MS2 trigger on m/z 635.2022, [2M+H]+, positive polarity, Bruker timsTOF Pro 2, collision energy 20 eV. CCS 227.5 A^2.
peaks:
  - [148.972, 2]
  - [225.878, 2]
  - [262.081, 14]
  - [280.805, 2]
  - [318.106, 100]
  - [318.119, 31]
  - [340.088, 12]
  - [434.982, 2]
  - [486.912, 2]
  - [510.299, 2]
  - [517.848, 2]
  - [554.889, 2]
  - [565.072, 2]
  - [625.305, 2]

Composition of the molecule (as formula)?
C16H13F2N3O2
